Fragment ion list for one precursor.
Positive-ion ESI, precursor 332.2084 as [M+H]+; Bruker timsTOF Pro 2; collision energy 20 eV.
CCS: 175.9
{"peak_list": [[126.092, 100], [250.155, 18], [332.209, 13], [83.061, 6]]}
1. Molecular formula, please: C17H25N5O2
2. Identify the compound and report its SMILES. CCN1CCOC(CNC(=O)Cc2ccc[nH]2)C1c1nccn1C
